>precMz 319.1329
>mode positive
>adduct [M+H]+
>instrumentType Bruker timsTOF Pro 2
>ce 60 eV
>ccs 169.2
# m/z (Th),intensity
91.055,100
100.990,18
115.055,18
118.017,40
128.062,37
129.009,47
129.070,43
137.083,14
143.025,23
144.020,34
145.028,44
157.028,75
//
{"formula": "C16H19ClN4O", "smiles": "Nc1ncnc(N2CCCC(CO)(c3ccccc3)C2)c1Cl", "name": "[1-(6-amino-5-chloropyrimidin-4-yl)-3-phenylpiperidin-3-yl]methanol"}
